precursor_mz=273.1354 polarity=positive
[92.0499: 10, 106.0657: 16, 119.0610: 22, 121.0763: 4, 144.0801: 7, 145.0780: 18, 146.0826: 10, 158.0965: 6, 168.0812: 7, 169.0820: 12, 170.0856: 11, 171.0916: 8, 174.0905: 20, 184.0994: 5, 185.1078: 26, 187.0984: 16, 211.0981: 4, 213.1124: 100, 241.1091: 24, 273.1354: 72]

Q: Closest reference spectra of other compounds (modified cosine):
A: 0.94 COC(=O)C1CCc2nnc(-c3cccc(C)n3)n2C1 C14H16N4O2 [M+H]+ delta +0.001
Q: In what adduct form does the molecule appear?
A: [M+H]+
Q: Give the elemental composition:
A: C14H16N4O2
Q: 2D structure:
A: COC(=O)C1CCc2nnc(-c3ncccc3C)n2C1
Q: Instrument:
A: Bruker timsTOF Pro 2
Q: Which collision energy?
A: 40 eV
